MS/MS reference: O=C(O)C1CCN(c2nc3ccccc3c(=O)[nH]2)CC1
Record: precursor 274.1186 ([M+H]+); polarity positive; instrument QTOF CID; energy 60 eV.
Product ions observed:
77.0396 52 C6H5+
82.0661 29 C5H8N+
90.0345 599 C6H4N+
92.0497 31 C6H6N+
104.0497 21
117.0453 313 C7H5N2+
119.0368 110
130.0291 20 C8H4NO+
130.0657 31
132.0448 124
145.0402 999 C8H5N2O+
158.0609 62
174.0670 74 C9H8N3O+
186.0667 70 C10H8N3O+
198.0669 38 C11H8N3O+
200.0825 45 C11H10N3O+
212.0823 25 C12H10N3O+
